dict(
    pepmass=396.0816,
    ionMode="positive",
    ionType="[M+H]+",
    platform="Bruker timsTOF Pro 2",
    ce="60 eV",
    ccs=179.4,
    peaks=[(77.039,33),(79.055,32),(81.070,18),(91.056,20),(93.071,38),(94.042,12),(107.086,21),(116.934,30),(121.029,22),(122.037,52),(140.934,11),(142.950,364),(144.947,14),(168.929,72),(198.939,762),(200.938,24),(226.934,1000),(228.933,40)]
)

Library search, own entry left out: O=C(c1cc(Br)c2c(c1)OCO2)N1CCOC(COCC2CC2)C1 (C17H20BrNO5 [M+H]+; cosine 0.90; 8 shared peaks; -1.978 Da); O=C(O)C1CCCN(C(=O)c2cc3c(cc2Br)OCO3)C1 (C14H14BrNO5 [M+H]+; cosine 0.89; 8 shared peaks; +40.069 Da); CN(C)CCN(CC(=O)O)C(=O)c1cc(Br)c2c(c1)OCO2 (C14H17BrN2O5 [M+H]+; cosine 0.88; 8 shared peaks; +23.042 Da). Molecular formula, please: C18H22BrNO4. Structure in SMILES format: O=C(NCC1(C2CCCCO2)CCC1)c1cc2c(cc1Br)OCO2.
